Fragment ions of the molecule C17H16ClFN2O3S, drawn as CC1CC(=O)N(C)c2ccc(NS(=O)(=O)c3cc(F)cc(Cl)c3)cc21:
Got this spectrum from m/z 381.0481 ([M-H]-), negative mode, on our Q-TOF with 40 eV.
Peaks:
**abundant (over 30%)** 189.104 [C11H13N2O-],192.953 [C6H3ClFO2S-],302.064 [C16H13FNO2S-],317.088,381.049 [C17H15ClFN2O3S-]
**less abundant (5 to 30%)** 338.030 [C15H12ClFN2O2S-],365.018 [C16H11ClFN2O3S-],366.025 [C16H12ClFN2O3S-]
